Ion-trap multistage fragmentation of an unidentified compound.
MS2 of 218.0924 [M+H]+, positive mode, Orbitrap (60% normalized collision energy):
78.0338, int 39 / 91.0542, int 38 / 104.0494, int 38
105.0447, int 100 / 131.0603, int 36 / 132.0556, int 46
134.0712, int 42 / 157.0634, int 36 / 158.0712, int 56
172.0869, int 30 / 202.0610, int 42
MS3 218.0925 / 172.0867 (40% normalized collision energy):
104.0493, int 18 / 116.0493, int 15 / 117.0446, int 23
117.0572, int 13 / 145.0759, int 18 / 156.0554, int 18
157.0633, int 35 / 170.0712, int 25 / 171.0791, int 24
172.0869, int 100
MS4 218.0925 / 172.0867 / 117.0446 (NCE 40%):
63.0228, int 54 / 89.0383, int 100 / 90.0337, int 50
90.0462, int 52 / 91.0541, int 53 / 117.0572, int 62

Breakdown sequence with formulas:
C11H12N3O2+, minus CH2O2 gives C10H10N3+, minus C3H5N gives C7H5N2+
1. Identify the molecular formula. C11H11N3O2
2. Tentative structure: C1CC1c1cc(C(=O)O)c2cnn(C)c2n1
